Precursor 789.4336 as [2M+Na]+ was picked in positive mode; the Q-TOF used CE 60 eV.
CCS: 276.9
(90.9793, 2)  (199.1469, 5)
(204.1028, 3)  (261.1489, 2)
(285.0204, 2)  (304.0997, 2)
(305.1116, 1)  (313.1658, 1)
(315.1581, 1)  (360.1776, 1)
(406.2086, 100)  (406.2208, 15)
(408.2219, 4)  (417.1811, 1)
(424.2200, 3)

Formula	C22H29N3O3
Fragments	204.1028 C12H14NO2+
Rdbe	10
Groups	amide; benzene ring; indole; morpholine; pyrrolidine
Name	rac-3-(5-methyl-1H-indol-3-yl)-1-[(3R,4R)-3-methyl-4-(morpholine-4-carbonyl)pyrrolidin-1-yl]propan-1-one
Smiles	O=C(CCc1c[nH]c2ccc(C)cc12)N1CC(C)C(C(=O)N2CCOCC2)C1
